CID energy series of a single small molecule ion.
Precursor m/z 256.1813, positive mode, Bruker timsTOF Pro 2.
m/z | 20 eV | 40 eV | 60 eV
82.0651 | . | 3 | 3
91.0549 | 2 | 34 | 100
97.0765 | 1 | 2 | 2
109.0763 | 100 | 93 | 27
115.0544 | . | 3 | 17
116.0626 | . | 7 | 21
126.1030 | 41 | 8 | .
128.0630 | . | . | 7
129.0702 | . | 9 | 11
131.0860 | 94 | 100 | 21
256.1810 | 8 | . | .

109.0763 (C6H9N2+) dominates at low energy and 91.0549 (C7H7+) at high energy.
So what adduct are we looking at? [M+H]+. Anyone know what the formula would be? C16H21N3. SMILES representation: Cc1n[nH]c(C)c1CNC1CCCc2ccccc21.
